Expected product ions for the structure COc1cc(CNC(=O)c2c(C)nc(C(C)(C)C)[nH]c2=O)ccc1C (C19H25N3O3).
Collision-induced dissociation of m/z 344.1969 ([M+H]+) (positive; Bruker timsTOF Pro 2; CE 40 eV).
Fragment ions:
+++ (above 30% of base peak): 135.081 [C9H11O+]. ++ (5-30%): 105.071 [C8H9+], 120.058 [C6H6N3+], 193.098 [C10H13N2O2+]. + (below 5%): 77.039 [C6H5+], 79.055 [C6H7+], 91.055 [C7H7+], 103.055 [C8H7+].
Ion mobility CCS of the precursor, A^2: 195.0
